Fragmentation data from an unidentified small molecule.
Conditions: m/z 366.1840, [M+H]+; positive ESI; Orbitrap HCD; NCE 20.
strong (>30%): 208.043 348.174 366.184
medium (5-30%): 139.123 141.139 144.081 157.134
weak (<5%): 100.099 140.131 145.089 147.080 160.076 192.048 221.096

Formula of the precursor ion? C18H28N3O3S+
Q: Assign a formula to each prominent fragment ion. 348.174 C18H26N3O2S+, 208.043 C10H10NO2S+, 144.081 C10H10N+
Give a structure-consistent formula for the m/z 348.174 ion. C18H26N3O2S+
What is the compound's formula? C18H27N3O3S
Rings/DBs: 7
Structure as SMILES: Cc1c(S(=O)(=O)N2CCN(CC(C)(C)O)CC2)c2ccccc2n1C
